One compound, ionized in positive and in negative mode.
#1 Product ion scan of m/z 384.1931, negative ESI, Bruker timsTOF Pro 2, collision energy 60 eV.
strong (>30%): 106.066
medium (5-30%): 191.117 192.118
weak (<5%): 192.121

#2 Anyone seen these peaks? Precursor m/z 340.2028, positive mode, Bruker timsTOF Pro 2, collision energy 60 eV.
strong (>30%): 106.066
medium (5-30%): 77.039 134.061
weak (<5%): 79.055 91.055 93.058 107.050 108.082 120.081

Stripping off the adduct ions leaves 339.1949 from 384.1931 as [M+HCOO]-; 339.1955 from 340.2028 as [M+H]+.
formula	C20H25N3O2
fragments	from the [M+HCOO]- precursor, 191.117 C11H15N2O-; 106.066 C7H8N-
smiles	CC(=O)Nc1ccc(CNc2ccc(C(=O)NC(C)C)c(C)c2)cc1
name	4-{[(4-acetamidophenyl)methyl]amino}-2-methyl-N-(propan-2-yl)benzamide
